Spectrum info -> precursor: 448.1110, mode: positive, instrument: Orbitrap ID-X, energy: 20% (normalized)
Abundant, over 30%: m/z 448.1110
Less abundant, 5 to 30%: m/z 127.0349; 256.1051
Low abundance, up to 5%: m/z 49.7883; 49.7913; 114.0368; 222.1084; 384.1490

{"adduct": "[M+H]+", "neutral_mass": "447.1040", "precursor_ion": "C19H19F5N3O2S+", "fragments": "256.1051 C12H13F3N3+; 127.0349 C7H5F2+", "formula": "C19H18F5N3O2S", "rdbe": "10", "groups": "aniline nitrogen; sulfonamide; benzene ring; pyridine; pyrrolidine; trifluoromethyl; aryl fluoride", "smiles": "O=S(=O)(Cc1cc(F)ccc1F)N1CCC2CN(c3ccc(C(F)(F)F)cn3)CC21"}
